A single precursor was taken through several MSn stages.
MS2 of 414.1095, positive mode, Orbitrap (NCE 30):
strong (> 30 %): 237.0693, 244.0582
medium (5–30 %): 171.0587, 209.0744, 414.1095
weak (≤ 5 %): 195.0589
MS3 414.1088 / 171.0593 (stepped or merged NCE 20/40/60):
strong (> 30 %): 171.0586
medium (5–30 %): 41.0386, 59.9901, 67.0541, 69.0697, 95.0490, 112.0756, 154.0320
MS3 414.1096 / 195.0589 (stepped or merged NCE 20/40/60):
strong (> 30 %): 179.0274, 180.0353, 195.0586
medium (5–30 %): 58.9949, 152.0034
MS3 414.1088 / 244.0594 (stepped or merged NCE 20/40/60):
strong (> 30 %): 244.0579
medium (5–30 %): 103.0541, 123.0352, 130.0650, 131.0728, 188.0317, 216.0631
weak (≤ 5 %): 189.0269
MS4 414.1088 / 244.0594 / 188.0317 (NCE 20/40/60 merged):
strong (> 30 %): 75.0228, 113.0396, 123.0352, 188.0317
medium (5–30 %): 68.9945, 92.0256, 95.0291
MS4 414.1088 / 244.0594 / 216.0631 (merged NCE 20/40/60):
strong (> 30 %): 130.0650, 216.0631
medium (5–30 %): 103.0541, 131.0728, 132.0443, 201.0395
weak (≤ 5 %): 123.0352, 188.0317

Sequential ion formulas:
C18H19F3N3O3S+, minus C9H8F3NO2 gives C9H11N2OS+
{"adduct": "[M+H]+", "formula": "C18H18F3N3O3S", "smiles": "CC(C)c1cc(=O)n2c(n1)SCC2CC(=O)Nc1ccc(OC(F)(F)F)cc1"}
